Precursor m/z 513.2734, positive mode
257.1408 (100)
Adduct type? [2M+H]+. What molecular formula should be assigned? C14H16N4O. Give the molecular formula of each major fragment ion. 257.1408 C14H17N4O+. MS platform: Bruker timsTOF Pro 2. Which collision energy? 20 eV. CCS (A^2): 234.4.
